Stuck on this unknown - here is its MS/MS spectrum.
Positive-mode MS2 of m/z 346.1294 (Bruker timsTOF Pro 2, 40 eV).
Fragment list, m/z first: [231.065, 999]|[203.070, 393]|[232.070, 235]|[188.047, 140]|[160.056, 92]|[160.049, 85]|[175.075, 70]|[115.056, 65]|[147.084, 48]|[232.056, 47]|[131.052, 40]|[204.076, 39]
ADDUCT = [M+H]+
FORMULA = C18H19NO6
GROUPS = carboxylic acid; amide; methoxy; benzene ring; pyrrolidine; furan
SMILES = COc1ccccc1OCc1ccc(C(=O)N2CCCC2C(=O)O)o1
